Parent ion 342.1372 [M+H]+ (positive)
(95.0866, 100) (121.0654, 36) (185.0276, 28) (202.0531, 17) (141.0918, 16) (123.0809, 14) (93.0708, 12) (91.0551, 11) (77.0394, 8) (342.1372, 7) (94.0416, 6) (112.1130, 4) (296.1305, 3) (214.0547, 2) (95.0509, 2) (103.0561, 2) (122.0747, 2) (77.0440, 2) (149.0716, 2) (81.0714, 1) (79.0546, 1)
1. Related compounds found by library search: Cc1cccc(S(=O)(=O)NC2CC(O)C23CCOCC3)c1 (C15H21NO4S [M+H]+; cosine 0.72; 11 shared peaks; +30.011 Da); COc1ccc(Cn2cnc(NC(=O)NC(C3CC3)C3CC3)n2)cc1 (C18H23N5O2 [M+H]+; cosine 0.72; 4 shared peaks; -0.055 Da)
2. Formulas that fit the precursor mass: C16H23NO5S (+0.7 ppm), C10H21F5N3O2P (+2.3 ppm), C11H24ClN5O3S (+3.2 ppm), C8H19F4N5O5 (-6.8 ppm); 53 CHNOPSFCl formulas within 10 ppm
3. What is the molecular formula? C16H23NO5S
4. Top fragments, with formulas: 202.0531 C8H12NO3S+, 185.0276 C8H9O3S+, 141.0918 C8H13O2+, 121.0654 C8H9O+, 95.0866 C7H11+
5. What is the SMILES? CCOc1cccc(S(=O)(=O)NCC2CCC(C(=O)O)CC2)c1
6. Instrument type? Bruker timsTOF Pro 2
7. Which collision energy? 20/40/60 eV combined
8. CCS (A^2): 190.6
